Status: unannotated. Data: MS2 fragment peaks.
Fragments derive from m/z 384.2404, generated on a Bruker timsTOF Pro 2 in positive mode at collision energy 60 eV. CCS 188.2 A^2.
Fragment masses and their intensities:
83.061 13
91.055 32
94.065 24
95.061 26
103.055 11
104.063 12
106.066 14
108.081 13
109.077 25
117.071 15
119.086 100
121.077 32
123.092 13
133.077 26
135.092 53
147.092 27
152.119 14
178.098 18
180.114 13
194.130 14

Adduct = [M+H]+
Formula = C21H29N5O2
Smiles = CCc1cccc(CNC(=O)N2CC(CNC(C)=O)C(c3cncn3C)C2)c1
